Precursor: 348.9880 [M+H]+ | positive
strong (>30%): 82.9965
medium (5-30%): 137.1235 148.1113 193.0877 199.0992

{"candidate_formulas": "C12H10ClFN2O3S2 (+0.5 ppm), C11H6ClFN2O8 (+3.0 ppm), C6H12ClF3N2O5S2 (-6.0 ppm), C13H5N2O8P (+6.8 ppm), C11H7F2N2O5PS (+7.4 ppm); 132 CHNOPSFCl formulas within 10 ppm", "formula": "C12H10ClFN2O3S2", "groups": "amide; sulfonamide; benzene ring; thiophene; aryl fluoride; aryl chloride", "smiles": "CNS(=O)(=O)c1csc(C(=O)Nc2ccc(Cl)cc2F)c1", "name": "N-(4-chloro-2-fluorophenyl)-4-(methylsulfamoyl)thiophene-2-carboxamide", "instrument": "Bruker timsTOF Pro 2", "collision_energy": "stepped 20/40/60 eV", "ccs": "249.4"}
